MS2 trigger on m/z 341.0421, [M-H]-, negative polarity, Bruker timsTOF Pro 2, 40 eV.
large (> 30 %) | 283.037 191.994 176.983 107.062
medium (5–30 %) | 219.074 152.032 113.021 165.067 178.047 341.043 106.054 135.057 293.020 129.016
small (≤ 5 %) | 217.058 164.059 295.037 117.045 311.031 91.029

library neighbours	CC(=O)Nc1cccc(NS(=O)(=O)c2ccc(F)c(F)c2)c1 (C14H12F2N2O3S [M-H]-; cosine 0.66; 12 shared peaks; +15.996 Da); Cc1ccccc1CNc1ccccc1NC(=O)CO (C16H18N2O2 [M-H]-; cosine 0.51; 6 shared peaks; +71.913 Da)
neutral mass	342.0486
formula	C14H12F2N2O4S
precursor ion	C14H11F2N2O4S-
fragments	283.037 C12H9F2N2O2S-, 191.994 C6H4F2NO2S-, 176.983 C6H3F2O2S-, 113.021 C6H3F2-, 107.062 C6H7N2-
smiles	O=C(CO)Nc1cccc(NS(=O)(=O)c2ccc(F)c(F)c2)c1
